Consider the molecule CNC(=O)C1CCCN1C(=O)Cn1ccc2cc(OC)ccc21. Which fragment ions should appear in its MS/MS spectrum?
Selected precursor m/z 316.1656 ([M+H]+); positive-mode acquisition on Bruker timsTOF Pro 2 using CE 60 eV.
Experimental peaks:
Ion m/z	Relative intensity
89.039	2
90.047	4
117.058	100
145.053	19
160.077	19
CCS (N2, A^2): 174.6
